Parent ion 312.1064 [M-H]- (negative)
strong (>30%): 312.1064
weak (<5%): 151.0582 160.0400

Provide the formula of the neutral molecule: C18H19NO2S. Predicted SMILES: CC(=O)c1cccc(NC(=O)c2csc3c2CCC(C)C3)c1. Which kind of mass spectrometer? Orbitrap ID-X. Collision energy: NCE 20.
